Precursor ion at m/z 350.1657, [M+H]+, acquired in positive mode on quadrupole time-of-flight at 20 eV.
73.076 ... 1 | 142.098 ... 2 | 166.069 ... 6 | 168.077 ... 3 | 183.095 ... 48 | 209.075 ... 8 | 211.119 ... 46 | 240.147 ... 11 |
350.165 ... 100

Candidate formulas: C14H28N3O3PS (-1.4 ppm), C17H29Cl2NO2 (+2.5 ppm), C16H23N5O2S (+3.4 ppm); 50 CHNOPSFCl formulas within 10 ppm. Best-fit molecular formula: C16H23N5O2S. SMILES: COCCn1cc(NC(=O)NCCN2CCc3sccc3C2)cn1.
